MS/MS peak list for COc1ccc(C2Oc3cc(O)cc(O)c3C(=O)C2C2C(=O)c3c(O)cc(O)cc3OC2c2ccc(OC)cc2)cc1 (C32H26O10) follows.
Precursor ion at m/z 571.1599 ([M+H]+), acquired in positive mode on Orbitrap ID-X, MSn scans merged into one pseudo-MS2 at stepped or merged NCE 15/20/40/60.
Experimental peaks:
41.0387/0.05 [C3H5+], 55.0179/0.02 [C3H3O+], 67.0178/0.04 [C4H3O+], 68.9971/0.06, 69.0335/0.09, 97.0284/0.03 [C5H5O2+]
153.0183/1.00 [C7H5O4+], 227.1072/0.04 [C15H15O2+], 245.0814/0.04 [C14H13O4+], 291.1959/0.03, 419.1522/0.02
